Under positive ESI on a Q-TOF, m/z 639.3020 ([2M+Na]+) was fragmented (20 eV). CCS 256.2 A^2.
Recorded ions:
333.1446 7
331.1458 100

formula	C16H24N2O2S
precursor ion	C32H48N4NaO4S2+
